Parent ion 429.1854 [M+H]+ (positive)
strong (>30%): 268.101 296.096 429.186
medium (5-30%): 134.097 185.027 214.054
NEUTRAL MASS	428.1770
FORMULA	C23H28N2O4S
FRAGMENTS	296.096 C14H18NO4S+; 268.101 C13H18NO3S+; 214.054 C9H12NO3S+; 185.027 C8H9O3S+; 134.097 C9H12N+
SMILES	C=CCN(C(=O)C1CCN(S(=O)(=O)c2ccc(OCC)cc2)CC1)c1ccccc1
INSTRUMENT	Bruker timsTOF Pro 2
COLLISION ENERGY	20 eV
CCS	202.2
